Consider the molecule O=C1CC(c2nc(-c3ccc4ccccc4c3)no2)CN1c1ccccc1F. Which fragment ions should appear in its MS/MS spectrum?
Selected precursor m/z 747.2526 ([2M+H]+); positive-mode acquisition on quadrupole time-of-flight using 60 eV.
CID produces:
   peak_mz     height      label
================================
  122.0394          3    C7H5FN+
  124.0562         38    C7H7FN+
  150.0713          7    C9H9FN+
  169.0761         16   C11H9N2+
  178.0668        100  C10H9FNO+
  251.0796          2 C15H11N2O2+
  374.1305          3 C22H17FN3O2+
CCS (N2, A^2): 260.7
